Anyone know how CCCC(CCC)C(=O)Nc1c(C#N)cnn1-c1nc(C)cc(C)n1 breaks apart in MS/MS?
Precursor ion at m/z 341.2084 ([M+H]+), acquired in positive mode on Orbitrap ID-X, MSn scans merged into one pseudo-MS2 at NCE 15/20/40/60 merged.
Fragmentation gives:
- Tall, above 30% of base peak: 57.0696 [C4H9+],125.0708,215.1040 [C10H11N6+]
- Medium, 5-30%: 66.0337,67.0290,80.0494 [C5H6N+],99.1164 [C7H15+],107.0603 [C6H7N2+],198.0774 [C10H8N5+]
- Short, below 5%: 42.0338,96.0681,123.0790
